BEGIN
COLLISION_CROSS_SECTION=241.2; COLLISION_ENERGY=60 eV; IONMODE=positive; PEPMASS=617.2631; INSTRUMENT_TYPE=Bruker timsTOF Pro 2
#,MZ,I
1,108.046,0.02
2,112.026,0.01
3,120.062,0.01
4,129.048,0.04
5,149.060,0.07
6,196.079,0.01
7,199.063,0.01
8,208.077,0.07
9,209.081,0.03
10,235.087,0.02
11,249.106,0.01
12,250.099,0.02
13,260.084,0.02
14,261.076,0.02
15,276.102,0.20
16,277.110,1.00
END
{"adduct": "[2M+H]+", "neutral_mass": "308.1273", "formula": "C17H16N4O2", "precursor_ion": "C34H33N8O4+", "fragments": "277.110 C16H13N4O+, 208.077 C14H10NO+, 149.060 C9H9O2+", "groups": "amide; methoxy; benzene ring", "smiles": "c1cc(COC)cc(C(=O)Nc2cccc(-c3nnc[nH]3)c2)c1"}
